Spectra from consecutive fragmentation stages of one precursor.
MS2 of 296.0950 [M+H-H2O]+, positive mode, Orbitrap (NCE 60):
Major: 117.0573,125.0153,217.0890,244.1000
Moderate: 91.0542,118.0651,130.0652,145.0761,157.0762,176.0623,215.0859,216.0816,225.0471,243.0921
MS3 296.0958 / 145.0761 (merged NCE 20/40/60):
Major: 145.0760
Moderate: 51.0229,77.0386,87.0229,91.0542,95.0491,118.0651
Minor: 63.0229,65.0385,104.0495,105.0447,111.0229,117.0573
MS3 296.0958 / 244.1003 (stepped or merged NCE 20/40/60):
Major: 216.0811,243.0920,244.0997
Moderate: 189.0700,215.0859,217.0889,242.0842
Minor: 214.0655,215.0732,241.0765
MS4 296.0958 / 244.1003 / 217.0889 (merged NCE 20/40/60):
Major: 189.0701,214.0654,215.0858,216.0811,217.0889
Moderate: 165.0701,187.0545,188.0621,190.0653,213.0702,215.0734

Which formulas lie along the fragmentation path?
C17H15ClN3+, minus C8H6ClN gives C9H9N2+
C17H15ClN3+, minus ClH3N gives C17H12N2+, minus CHN gives C16H11N+
FORMULA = C17H16ClN3O
CLASS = Diphenylmethanes
SMILES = NCC(O)(c1ccc(Cl)cc1)c1ccc(-c2cn[nH]c2)cc1
